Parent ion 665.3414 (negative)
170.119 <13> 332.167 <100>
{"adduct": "[2M-H]-", "neutral_mass": "333.1740", "formula": "C19H24FNO3", "precursor_ion": "C38H47F2N2O6-", "fragments": "332.167 C19H23FNO3-, 170.119 C9H16NO2-", "groups": "carboxylic acid, amide, benzene ring, piperidine, aryl fluoride", "smiles": "CC(C)(C(=O)O)C1CCCN(C(=O)C2CCc3cc(F)ccc32)C1", "instrument": "Bruker timsTOF Pro 2", "collision_energy": "40 eV", "ccs": "248.4"}
